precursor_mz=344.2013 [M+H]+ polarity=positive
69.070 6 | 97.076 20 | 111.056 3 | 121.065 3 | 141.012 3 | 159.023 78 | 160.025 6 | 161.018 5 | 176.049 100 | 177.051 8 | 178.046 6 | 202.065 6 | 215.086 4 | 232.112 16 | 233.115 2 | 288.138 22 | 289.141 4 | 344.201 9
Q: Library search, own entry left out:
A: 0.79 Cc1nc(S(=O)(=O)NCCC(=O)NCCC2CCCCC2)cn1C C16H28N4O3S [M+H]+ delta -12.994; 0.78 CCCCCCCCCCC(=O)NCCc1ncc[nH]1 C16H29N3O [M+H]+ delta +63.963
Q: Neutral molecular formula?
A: C16H29N3O3S
Q: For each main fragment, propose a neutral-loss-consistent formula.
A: 288.138 C12H22N3O3S+; 232.112 C9H18N3O2S+; 215.086 C9H15N2O2S+; 202.065 C7H12N3O2S+; 141.012 C5H5N2OS+; 97.076 C5H9N2+; 69.070 C5H9+
Q: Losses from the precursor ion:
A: C4H8 (butene) to 288.138
Q: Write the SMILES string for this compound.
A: c1(C)nn(CC(C)C)c(C)c1S(=O)(=O)NC1CC(C)OC(C)C1
Q: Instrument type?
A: Bruker timsTOF Pro 2
Q: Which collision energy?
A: 40 eV
Q: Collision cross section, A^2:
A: 186.7
